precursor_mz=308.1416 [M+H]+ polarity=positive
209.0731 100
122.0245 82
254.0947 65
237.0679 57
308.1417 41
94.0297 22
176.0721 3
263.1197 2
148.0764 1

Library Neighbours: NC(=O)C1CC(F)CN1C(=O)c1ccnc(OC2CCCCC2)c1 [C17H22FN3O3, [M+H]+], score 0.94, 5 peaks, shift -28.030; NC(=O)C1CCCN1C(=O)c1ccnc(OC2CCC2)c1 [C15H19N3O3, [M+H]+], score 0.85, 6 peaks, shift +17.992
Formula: C15H18FN3O3
Precursor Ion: C15H19FN3O3+
Fragments: 254.0947 C11H13FN3O3+, 237.0679 C11H10FN2O3+, 209.0731 C10H10FN2O2+
Rdbe: 8
Smiles: NC(=O)C1CC(F)CN1C(=O)c1ccnc(OC2CCC2)c1
Instrument: Bruker timsTOF Pro 2
Collision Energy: 20/40/60 eV combined
Ccs: 173.2
